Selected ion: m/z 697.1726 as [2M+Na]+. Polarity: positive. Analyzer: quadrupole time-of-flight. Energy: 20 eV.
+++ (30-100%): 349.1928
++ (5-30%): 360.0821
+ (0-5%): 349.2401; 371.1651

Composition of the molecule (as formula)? C15H19N3O2S2. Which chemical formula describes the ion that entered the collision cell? C30H38N6NaO4S4+.
